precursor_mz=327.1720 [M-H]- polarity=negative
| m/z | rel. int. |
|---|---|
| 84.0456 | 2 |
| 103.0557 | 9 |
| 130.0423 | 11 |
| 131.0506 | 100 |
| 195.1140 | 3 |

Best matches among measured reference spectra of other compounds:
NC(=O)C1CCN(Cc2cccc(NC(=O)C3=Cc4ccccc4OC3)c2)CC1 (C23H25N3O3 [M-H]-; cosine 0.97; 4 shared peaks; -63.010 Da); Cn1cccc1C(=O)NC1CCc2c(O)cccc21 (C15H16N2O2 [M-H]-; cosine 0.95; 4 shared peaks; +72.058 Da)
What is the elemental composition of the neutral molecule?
C19H24N2O3
Unsaturation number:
9
Groups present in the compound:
amide, phenol, benzene ring, piperidine
What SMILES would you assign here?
O=C(NC1CCc2c(O)cccc21)C1CCN(C(=O)C2CC2)CC1
Instrument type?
Bruker timsTOF Pro 2
Which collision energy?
40 eV
Collision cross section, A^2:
194.8
